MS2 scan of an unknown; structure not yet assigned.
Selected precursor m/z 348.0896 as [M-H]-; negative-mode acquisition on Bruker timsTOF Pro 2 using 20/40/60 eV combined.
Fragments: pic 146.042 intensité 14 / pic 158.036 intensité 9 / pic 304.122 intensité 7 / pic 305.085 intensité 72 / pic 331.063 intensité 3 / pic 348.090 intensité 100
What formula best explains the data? C18H12FN5O2. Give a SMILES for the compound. NC(=O)c1n[nH]c2ccc(NC(=O)c3cnc4ccc(F)cc4c3)cc12.
